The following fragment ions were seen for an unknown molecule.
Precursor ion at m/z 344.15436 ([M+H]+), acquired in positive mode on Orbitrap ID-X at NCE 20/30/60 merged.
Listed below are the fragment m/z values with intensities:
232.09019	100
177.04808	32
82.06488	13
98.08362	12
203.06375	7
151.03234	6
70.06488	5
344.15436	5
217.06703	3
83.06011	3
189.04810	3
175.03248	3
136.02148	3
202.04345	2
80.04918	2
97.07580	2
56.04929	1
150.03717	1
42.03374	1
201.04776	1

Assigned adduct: [M+H]+. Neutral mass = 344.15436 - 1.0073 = 343.1471 Da.
Tolerance 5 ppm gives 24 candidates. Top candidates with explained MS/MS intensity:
C11H20F3N5O4 +1.0 ppm, 94%
C17H21N5OS +1.2 ppm, 100%
C14H22FN5O2S -2.2 ppm, 98%
C16H23ClFN3O2 +2.3 ppm, 97%
C15H26N3O2PS -3.6 ppm, 98%
Most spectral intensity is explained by C17H21N5OS; it sits at +1.2 ppm with RDBE 10.
Product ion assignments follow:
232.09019 C12H14N3S+, loss of C5H8N2O
203.06375 C11H11N2S+, loss of C6H11N3O
177.04808 C9H9N2S+, loss of C8H13N3O
151.03234 C7H7N2S+, loss of C10H15N3O
98.08362 C5H10N2+, loss of C12H12N3OS
82.06488 C5H8N+, loss of C12H14N4OS
70.06488 C4H8N+, loss of C13H14N4OS
Portions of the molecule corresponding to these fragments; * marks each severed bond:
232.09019 *CN1CCN(c2nsc3ccccc23)CC1
203.06375 *CCN(CC*)c1nsc2ccccc12
151.03234 *N(*)c1nsc2ccccc12
98.08362 *CN1CCN(*)CC1
Correct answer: CC(C)c1noc(CN2CCN(c3nsc4ccccc34)CC2)n1 with formula C17H21N5OS
